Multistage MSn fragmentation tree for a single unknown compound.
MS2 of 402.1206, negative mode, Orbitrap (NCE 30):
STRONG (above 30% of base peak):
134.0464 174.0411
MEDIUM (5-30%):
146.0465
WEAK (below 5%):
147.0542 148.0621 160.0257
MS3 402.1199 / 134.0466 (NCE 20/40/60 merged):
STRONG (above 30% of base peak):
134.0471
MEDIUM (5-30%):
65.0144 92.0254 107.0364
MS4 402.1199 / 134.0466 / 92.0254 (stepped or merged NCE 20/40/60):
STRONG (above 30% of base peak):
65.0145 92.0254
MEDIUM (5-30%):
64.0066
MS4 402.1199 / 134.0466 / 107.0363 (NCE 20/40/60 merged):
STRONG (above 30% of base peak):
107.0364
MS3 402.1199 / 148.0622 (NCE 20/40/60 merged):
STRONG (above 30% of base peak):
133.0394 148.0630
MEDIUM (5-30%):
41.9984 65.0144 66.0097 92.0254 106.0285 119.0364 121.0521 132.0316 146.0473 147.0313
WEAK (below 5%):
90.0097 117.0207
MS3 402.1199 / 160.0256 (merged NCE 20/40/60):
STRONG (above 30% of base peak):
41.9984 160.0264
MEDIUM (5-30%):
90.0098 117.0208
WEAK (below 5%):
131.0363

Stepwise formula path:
C21H16N5O4-, minus C16H12O4 gives C5H4N5-, minus CH2N2 gives C4H2N3-
C21H16N5O4-, minus C16H12O4 gives C5H4N5-, minus CHN gives C4H3N4-
C21H16N5O4-, minus C15H14O3 gives C6H2N5O-
ADDUCT: [M-H]-
FORMULA: C21H17N5O4
SMILES: O=C(O)Cn1cnc2c(NC(=O)OC(c3ccccc3)c3ccccc3)ncnc21
